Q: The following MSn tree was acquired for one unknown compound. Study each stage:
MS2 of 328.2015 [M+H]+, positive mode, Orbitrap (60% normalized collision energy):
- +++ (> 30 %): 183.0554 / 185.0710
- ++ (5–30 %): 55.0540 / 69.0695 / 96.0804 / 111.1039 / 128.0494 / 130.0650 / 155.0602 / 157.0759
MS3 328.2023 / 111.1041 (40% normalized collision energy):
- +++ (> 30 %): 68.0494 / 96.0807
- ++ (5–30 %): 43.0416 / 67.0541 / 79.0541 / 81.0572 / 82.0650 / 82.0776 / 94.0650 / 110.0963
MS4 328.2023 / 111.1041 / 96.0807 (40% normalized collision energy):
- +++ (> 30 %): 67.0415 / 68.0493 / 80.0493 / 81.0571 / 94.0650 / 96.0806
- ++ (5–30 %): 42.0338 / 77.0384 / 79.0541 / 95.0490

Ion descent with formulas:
C19H26N3O2+, minus C12H13N2O2 gives C7H13N+, minus CH3 gives C6H10N+
Q: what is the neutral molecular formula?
C19H25N3O2
Propose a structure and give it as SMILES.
COCc1c(C(=O)N2CC(C)CC(C)C2)cnn1-c1ccccc1
